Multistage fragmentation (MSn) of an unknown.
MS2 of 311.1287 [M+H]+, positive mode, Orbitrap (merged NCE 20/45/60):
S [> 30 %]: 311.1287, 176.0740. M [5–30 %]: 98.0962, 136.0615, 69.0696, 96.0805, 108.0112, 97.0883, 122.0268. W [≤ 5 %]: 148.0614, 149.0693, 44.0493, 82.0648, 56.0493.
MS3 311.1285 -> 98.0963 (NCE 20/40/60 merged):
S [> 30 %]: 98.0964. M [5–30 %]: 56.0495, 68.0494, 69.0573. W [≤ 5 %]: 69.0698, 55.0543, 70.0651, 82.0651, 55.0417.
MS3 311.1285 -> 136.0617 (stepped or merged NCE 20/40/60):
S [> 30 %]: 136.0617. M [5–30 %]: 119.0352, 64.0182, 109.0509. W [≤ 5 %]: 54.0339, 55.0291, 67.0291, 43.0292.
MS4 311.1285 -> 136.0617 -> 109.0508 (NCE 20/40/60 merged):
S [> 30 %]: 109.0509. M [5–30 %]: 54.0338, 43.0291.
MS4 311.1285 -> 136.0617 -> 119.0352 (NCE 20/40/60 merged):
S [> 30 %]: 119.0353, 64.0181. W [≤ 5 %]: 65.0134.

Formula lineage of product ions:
C12H19N6O2S+ -(C6H7N5O2S)-> C6H12N+
C12H19N6O2S+ -(C7H13NO2S)-> C5H6N5+ -(CHN)-> C4H5N4+
C12H19N6O2S+ -(C7H13NO2S)-> C5H6N5+ -(H3N)-> C5H3N4+
1. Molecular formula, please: C12H18N6O2S
2. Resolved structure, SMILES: CS(=O)(=O)N1CCC(CNc2ncnc3[nH]ncc23)CC1
